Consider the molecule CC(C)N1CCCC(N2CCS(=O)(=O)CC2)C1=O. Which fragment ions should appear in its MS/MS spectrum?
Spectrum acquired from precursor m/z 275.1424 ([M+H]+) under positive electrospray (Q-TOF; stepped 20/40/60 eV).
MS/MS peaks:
- intense: 112.1124 [C7H14N+]; 188.0744 [C8H14NO2S+]; 275.1432 [C12H23N2O3S+]
- moderate: 70.0657 [C4H8N+]; 108.0812 [C7H10N+]; 190.0893 [C8H16NO2S+]; 247.1477 [C11H23N2O2S+]
- faint: 80.0501 [C5H6N+]; 82.0656 [C5H8N+]; 94.0656 [C6H8N+]; 114.1283 [C7H16N+]; 124.1127 [C8H14N+]
Collision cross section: 165.1
